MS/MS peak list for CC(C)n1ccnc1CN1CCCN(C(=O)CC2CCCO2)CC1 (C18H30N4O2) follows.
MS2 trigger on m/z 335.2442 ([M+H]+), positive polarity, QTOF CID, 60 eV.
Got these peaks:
# <5%
84.081 [C5H10N+] 87.091 170.119 [C9H16NO2+]
# 5-30%
71.049 [C4H7O+] 111.044 [C6H7O2+] 112.076 [C6H10NO+] 113.072 113.108 [C6H13N2+] 115.123 [C6H15N2+] 123.092 [C7H11N2+] 182.118 [C10H16NO2+]
# >30%
81.045 [C4H5N2+]
